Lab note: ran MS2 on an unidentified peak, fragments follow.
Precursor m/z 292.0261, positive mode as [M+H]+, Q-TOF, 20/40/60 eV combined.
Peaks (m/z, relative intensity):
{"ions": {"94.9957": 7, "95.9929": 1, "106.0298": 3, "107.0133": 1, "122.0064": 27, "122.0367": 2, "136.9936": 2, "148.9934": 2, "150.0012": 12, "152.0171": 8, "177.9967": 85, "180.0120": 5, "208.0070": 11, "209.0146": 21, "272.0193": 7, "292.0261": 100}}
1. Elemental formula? C11H8F3NO3S
2. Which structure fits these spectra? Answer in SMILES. c1cc(C(=O)OC)cc2oc(SCC(F)(F)F)nc12
